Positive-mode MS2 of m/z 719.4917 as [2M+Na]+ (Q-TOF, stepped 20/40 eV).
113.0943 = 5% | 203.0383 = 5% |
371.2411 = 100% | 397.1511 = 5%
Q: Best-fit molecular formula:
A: C19H32N4O2
Q: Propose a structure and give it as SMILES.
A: CCn1nc(C)c(C(=O)NCC2(N3CCCCC3)CCOCC2)c1C
